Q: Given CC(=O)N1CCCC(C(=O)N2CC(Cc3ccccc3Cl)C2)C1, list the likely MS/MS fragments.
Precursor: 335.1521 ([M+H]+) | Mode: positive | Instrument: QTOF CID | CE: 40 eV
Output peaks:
LOW ABUNDANCE, ≤ 5 %: 129.071 [C10H9+] 194.074 [C11H13ClN+] 264.117 [C15H19ClNO+] 276.116 [C16H19ClNO+] 293.142 [C16H22ClN2O+]
LESS ABUNDANT, 5–30 %: 111.093 [C6H11N2+] 125.016 [C7H6Cl+] 126.092 [C7H12NO+] 130.078 [C10H10+] 153.103 [C8H13N2O+] 154.088 [C8H12NO2+] 165.048 [C10H10Cl+] 182.074 [C10H13ClN+]
ABUNDANT, > 30 %: 84.082 [C5H10N+] 112.077 [C6H10NO+]
Collision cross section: 178.6
